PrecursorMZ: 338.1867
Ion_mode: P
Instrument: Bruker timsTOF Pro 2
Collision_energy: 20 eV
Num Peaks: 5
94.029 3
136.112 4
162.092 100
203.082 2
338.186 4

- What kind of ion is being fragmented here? [M+H]+
- Exact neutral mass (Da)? 337.1790
- Proposed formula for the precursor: C20H24N3O2+
- Annotate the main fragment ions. 162.092 C10H12NO+, 136.112 C9H14N+, 94.029 C5H4NO+
- What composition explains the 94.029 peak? C5H4NO+
- If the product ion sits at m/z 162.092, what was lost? C10H12N2O
- Suggest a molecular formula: C20H23N3O2
- What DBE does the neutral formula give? 11
- functional_groups: amide, lactam, benzene ring
- Give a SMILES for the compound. O=C(NC1CCN(c2ccccc2)C1=O)c1cccn1C1CCCC1
